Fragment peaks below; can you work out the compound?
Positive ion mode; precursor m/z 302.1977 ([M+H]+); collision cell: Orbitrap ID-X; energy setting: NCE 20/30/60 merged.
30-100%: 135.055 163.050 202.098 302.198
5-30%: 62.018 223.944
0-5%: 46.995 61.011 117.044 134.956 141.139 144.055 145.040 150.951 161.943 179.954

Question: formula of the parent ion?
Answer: C16H24N5O+
Question: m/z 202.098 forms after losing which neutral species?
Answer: C5H12N2
Question: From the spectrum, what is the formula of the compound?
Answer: C16H23N5O
Question: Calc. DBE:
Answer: 8
Question: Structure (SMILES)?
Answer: n1c(C(=O)NCC(C)N2CCN(C)CC2)ccc2cc[nH]c12
